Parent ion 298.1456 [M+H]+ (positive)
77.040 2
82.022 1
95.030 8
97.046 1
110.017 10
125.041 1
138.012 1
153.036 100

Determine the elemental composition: C15H20FNO4. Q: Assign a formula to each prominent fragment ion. 153.036 C8H6FO2+, 110.017 C6H3FO+, 95.030 C6H4F+. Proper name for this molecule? 2-[N-(2,2-dimethylpropyl)-1-(2-fluoro-4-methoxyphenyl)formamido]acetic acid. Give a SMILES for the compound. COc1ccc(C(=O)N(CC(=O)O)CC(C)(C)C)c(F)c1. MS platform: Bruker timsTOF Pro 2. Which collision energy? stepped 20/40/60 eV. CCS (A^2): 240.0.
